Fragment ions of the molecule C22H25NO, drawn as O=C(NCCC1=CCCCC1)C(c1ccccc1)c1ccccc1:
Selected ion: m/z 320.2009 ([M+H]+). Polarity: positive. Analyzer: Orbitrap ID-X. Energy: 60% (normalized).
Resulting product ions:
+++ [> 30 %] | 167.0854; 67.0538; 106.0648
++ [5–30 %] | 165.0698; 109.1008; 196.1122; 150.0911; 118.0648; 152.0619
+ [≤ 5 %] | 134.0598; 121.0644; 81.0695
